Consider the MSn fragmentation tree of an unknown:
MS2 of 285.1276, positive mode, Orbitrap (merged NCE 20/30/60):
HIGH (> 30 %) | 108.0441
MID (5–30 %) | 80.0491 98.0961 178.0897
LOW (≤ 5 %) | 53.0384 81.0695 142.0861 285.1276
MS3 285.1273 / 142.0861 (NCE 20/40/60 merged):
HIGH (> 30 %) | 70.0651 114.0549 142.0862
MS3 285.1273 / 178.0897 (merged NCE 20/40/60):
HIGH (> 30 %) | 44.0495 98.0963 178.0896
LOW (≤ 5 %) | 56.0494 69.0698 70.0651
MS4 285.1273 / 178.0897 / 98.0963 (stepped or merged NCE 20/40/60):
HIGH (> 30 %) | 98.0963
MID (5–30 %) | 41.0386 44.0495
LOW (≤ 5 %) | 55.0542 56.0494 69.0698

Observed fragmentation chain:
C13H21N2O3S+, minus C6H5NO gives C7H16NO2S+, minus CH4O2S gives C6H12N+
Which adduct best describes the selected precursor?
[M+H]+
Formula:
C13H20N2O3S
Inferred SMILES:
Cc1[nH]ccc1C(=O)N1CCCC(S(C)(=O)=O)CC1
